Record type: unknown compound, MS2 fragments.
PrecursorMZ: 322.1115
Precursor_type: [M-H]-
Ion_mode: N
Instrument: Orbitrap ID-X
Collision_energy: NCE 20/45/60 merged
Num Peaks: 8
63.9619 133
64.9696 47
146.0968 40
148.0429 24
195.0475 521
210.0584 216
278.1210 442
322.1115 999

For [M-H]- the neutral molecule weighs 322.1115 + 1.0073 = 323.1188.
formula_candidates=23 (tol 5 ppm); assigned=C16H21NO4S; error=-1.1 ppm; rdbe=7
Assign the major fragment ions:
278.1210 C15H20NO2S-, loss of carbon dioxide (CO2)
210.0584 C10H12NO2S-, loss of C6H8O2
195.0475 C10H11O2S-, loss of C6H9NO2
64.9696 HO2S-, loss of C16H19NO2
63.9619 O2S-, loss of C16H20NO2
Give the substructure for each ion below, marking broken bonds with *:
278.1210 *C1CCN(S(=O)(=O)c2ccc3c(c2)CCCC3)CC1
210.0584 *N(*)S(=O)(=O)c1ccc2c(c1)CCCC2
195.0475 *S(=O)(=O)c1ccc2c(c1)CCCC2
Solution: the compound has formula C16H21NO4S and SMILES O=C(O)C1CCN(S(=O)(=O)c2ccc3c(c2)CCCC3)CC1.
